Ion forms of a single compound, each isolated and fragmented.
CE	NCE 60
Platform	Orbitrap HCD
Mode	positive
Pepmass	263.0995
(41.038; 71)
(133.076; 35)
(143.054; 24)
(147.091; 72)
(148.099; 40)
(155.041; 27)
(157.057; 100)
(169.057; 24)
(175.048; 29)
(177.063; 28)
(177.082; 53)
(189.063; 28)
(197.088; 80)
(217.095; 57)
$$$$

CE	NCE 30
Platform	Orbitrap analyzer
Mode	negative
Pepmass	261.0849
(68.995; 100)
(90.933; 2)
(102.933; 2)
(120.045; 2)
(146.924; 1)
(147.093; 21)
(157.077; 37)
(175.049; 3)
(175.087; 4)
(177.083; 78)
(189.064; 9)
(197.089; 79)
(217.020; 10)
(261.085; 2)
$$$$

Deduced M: 262.0922 from 263.0995 as [M+H]+; 262.0922 from 261.0849 as [M-H]-.
What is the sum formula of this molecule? C11H13F3N2O2
Note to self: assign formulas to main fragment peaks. from the [M+H]+ precursor, 217.095 C10H12F3N2+; 197.088 C10H11F2N2+; 157.057 C7H7F2N2+; 147.091 C9H11N2+; 41.038 C3H5+
Annotation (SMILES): CCC(C(=O)O)n1nc(C(F)(F)F)c2c1CCC2
